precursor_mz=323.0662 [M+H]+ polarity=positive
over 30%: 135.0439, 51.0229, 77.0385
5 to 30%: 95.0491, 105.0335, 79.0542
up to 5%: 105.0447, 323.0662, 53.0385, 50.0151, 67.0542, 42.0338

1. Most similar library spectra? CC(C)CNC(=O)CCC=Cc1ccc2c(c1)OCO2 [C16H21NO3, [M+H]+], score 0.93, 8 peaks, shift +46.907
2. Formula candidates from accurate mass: C9H11F5N2O5 (+0.3 ppm), C7H14ClF3N6OS (-0.4 ppm), C15H12F2N2O2S (+0.5 ppm), C10H20Cl2O7 (+1.0 ppm); 46 CHNOPSFCl formulas within 5 ppm
3. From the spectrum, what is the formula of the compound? C15H12F2N2O2S
4. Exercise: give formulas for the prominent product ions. 135.0439 C8H7O2+; 105.0335 C7H5O+; 95.0491 C6H7O+; 79.0542 C6H7+; 77.0385 C6H5+
5. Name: N-(1,3-benzodioxol-5-ylmethyl)-N'-(3,5-difluorophenyl)thiourea
6. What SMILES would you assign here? Fc1cc(F)cc(NC(=S)NCc2ccc3c(c2)OCO3)c1
7. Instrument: Orbitrap ID-X, MSn scans merged into one pseudo-MS2
8. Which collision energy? stepped or merged NCE 15/20/40/60
